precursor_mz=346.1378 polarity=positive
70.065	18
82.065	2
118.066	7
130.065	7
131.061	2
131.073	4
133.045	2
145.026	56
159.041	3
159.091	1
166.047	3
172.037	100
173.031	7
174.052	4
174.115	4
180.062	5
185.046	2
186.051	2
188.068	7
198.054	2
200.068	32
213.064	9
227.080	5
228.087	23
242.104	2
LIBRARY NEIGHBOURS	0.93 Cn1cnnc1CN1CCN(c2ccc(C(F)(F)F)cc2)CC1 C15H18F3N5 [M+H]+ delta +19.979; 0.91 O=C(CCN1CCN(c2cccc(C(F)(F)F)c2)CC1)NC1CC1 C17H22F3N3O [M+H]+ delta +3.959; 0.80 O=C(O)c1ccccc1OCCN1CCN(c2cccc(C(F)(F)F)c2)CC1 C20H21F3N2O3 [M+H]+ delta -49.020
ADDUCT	[M+H]+
FORMULA	C15H18F3N3O3
PRECURSOR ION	C15H19F3N3O3+
FRAGMENTS	213.064 C10H8F3N2+; 200.068 C10H9F3N+; 188.068 C9H9F3N+; 180.062 C10H8F2N+; 172.037 C8H5F3N+; 145.026 C7H4F3+; 130.065 C9H8N+; 70.065 C4H8N+
RDBE	7
GROUPS	carboxylic acid; amide; tertiary amine; aniline nitrogen; benzene ring; piperazine; trifluoromethyl
SMILES	O=C(O)CNC(=O)CN1CCN(c2ccc(C(F)(F)F)cc2)CC1
INSTRUMENT	Bruker timsTOF Pro 2
COLLISION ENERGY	60 eV
CCS	185.7
